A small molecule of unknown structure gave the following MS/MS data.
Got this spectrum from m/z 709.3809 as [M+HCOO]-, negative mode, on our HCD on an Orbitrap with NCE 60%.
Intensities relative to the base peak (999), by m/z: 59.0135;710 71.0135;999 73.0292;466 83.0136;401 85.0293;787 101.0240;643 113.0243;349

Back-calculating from [M+HCOO]-, 709.3809 - 44.9982 yields a neutral mass of 664.3827 Da.
Candidates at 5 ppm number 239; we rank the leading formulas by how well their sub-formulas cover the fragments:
C38H50F6N2O -0.1 ppm, 100%
C37H60O6S2 -0.7 ppm, 100%
C36H56O11 +0.7 ppm, 100%
Coverage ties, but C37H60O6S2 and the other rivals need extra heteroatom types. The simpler C36H56O11 is right (+0.7 ppm; RDBE 9).
With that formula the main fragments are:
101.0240 C4H5O3-, loss of C33H52O10
85.0293 C4H5O2-, loss of C33H52O11
73.0292 C3H5O2-, loss of C34H52O11
71.0135 C3H3O2-, loss of C34H54O11
59.0135 C2H3O2-, loss of C35H54O11; acetate or sugar cross-ring ion
Fragment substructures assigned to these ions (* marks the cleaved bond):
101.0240 *C(O)C(O)C(*)CO
85.0293 *CC(=O)C(*)(C)O
71.0135 *C(=O)C(*)(C)O
Conclusion: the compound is C=C(C)CCC(=O)C(C)(O)C1C(O)CC2(C)C3CC=C4C(CC(O)C(OC5OC(CO)C(O)C(O)C5O)C4(C)C)C3(C)C(=O)CC12C, formula C36H56O11.
Alternative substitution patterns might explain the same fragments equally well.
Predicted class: Lipids and lipid-like molecules / Steroids and steroid derivatives
